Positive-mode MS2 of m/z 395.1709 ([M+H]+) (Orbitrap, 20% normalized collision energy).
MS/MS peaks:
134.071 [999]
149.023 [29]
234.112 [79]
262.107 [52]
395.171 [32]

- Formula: C21H22N4O4
- Functional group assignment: amide; benzene ring; imidazole
- SMILES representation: c12ccccc1[nH]c(NC(=O)C(NC(=O)c1ccc3c(c1)OCO3)C(C)CC)n2
- Which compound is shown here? N-(1H-1,3-BENZODIAZOL-2-YL)-2-[(2H-1,3-BENZODIOXOL-5-YL)FORMAMIDO]-3-METHYLPENTANAMIDE
